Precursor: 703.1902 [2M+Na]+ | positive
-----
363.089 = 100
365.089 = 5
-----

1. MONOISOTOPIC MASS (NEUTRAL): 340.0994
2. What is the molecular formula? C17H16N4O2S
3. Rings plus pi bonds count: 12
4. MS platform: Bruker timsTOF Pro 2
5. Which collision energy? 40 eV
6. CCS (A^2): 295.6
